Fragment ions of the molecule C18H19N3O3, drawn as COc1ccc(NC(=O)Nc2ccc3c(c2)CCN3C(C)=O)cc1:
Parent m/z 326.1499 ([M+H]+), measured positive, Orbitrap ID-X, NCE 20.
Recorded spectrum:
    98.096|3
    124.075|13
    177.102|12
    203.081|23
    326.150|100
